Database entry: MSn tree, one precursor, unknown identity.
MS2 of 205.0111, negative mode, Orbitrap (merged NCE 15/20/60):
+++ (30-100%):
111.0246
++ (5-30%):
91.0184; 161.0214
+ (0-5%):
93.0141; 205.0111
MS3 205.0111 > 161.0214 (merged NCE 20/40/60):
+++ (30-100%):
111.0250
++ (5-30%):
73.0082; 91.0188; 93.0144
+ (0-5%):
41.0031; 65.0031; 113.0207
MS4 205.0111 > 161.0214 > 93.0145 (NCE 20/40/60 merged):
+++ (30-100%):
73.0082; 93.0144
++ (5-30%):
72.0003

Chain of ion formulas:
C8H4F3O3- -(CO2)-> C7H4F3O- -(CH2F2O)-> C6H2F-
Question: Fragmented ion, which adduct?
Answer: [M-H]-
Question: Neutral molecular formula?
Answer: C8H5F3O3
Question: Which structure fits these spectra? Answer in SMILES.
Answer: O=C(O)c1ccc(F)cc1OC(F)F
Question: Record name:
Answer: 2-(difluoromethoxy)-4-fluorobenzoic acid
